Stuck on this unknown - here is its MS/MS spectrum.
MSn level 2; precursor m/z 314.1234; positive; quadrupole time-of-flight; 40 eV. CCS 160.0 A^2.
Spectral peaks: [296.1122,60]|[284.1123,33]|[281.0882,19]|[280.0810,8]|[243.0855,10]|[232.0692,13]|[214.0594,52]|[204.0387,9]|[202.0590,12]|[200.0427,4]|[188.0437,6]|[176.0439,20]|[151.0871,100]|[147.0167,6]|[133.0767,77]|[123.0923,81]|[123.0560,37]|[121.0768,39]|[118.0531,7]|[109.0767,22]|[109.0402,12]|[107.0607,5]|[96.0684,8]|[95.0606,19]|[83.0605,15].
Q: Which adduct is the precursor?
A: [M+H]+
Q: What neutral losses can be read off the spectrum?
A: H2O (water) to 296.1122, CH2O (formaldehyde) to 284.1123
Q: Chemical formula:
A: C13H14F3N5O
Q: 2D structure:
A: Cn1ccnc1C1OCCC1Nc1nccc(C(F)(F)F)n1
